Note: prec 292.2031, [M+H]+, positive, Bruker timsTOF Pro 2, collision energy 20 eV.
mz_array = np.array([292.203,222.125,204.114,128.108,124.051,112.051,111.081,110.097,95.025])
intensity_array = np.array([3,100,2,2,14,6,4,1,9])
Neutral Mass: 291.1947
Candidate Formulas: C13H26FN3O3 (0.0 ppm), C16H25N3O2 (+3.9 ppm), C11H23F2N7 (-8.5 ppm), C21H25N (-9.9 ppm); 10 CHNOPSFCl formulas within 10 ppm
Formula: C16H25N3O2
Precursor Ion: C16H26N3O2+
Smiles: CCC(CC)n1nccc1C(=O)N1CC2(CCOCC2)C1
